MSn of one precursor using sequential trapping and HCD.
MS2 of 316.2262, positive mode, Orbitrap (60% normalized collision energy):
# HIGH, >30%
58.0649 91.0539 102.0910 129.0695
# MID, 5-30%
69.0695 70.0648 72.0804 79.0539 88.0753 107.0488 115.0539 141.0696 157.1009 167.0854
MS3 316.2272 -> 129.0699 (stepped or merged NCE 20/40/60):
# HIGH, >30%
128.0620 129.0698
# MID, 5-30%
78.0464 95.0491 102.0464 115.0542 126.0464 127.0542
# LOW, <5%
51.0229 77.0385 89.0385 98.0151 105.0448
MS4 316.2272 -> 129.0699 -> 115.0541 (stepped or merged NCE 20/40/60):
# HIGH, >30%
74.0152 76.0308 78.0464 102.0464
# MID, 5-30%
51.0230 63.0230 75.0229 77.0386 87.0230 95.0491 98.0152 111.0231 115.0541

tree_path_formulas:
C20H30NO2+ -(C10H21NO2)-> C10H9+ -(CH2)-> C9H7+
1. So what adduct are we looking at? [M+H]+
2. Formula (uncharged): C20H29NO2
3. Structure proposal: CCN(CC#CCC(O)(c1ccccc1)C1CCCC1)CCO
